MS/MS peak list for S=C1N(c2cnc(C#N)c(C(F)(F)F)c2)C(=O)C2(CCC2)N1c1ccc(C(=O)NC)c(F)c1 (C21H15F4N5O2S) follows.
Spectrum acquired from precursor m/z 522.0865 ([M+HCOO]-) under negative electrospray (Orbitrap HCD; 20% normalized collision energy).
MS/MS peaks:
```text
44.9979 (0.28),
184.0232 (0.03),
249.1034 (1.00),
337.0699 (0.53),
377.1014 (0.07),
419.0573 (0.04),
437.0677 (0.33),
476.0785 (0.14),
478.0941 (0.24)
```
